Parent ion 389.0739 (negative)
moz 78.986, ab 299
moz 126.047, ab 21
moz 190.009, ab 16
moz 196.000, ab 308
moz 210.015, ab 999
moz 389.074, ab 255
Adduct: [M-H]-
Candidate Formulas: C14H16F2N4O5S (+0.6 ppm), C10H15FN10O2S2 (+1.8 ppm), C13H19F4N2O3PS (+5.5 ppm), C12H18N6O5S2 (+8.1 ppm); 200 CHNOPSFCl formulas within 10 ppm
Formula: C14H16F2N4O5S
Fragments: 210.015 C5H6F2N3O2S-; 78.986 CH3O2S-
Smiles: COc1ccc(NC(=O)Cn2nc(C(F)F)c(S(C)(=O)=O)n2)cc1OC
Name: 2-[4-(difluoromethyl)-5-methanesulfonyl-2H-1,2,3-triazol-2-yl]-N-(3,4-dimethoxyphenyl)acetamide
Instrument: Bruker timsTOF Pro 2
Collision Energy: 20 eV
Ccs: 188.6
